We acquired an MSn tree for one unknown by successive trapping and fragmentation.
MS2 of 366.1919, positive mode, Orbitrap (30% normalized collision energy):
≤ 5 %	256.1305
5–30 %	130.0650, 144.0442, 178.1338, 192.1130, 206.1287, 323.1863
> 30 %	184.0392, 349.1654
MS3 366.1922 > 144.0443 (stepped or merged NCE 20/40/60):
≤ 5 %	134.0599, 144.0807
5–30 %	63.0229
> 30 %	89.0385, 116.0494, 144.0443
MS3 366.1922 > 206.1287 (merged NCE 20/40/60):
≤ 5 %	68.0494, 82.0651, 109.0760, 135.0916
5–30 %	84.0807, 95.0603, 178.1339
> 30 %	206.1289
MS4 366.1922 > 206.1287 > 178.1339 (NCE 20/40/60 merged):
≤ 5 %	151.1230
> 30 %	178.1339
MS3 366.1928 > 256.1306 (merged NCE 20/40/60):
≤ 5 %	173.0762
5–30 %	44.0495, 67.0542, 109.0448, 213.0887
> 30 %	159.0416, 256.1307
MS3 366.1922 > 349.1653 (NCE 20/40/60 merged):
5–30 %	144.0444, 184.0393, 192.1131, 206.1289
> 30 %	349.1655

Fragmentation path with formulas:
C20H24N5O2+ -(C11H18N4O)-> C9H6NO+
C20H24N5O2+ -(C9H8N2O)-> C11H16N3O+ -(CO)-> C10H16N3+
C20H24N5O2+ -(H3N)-> C20H21N4O2+
adduct: [M+H]+
formula: C20H23N5O2
smiles: Cc1cc(C2CCCN(C(=O)Cn3cc(C(N)=O)c4ccccc43)C2)n[nH]1
